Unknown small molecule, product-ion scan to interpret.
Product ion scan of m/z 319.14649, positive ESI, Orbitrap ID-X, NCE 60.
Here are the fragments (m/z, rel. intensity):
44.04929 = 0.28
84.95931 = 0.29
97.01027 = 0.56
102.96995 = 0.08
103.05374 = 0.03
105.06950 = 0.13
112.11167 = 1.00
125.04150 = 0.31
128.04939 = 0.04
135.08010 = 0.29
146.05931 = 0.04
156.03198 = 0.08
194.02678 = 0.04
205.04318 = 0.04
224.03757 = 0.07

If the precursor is [M+H]+, then M = 319.14649 - 1.0073 = 318.1392 Da.
Within 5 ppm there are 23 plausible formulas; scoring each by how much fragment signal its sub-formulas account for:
C12H23ClN6S -0.4 ppm, 83%
C10H19FN8OS +1.8 ppm, 83%
C17H22N2O2S -3.1 ppm, 86%
C17H19FN2O3 +3.9 ppm, 58%
C15H21F3N2S +4.6 ppm, 73%
The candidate C17H22N2O2S wins on explained fragment intensity; error -3.1 ppm, RDBE 8.
Fragment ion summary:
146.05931 C9H8NO+, loss of C8H15NOS
135.08010 C9H11O+, loss of C8H12N2OS
128.04939 C9H6N+, loss of C8H17NO2S
125.04150 C7H9S+, loss of C10H14N2O2
105.06950 C8H9+, loss of C9H14N2O2S
97.01027 C5H5S+, loss of C12H18N2O2
44.04929 C2H6N+, loss of C15H17NO2S
Final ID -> COc1ccc(CCNC(=O)NC(C)Cc2cccs2)cc1 | C17H22N2O2S
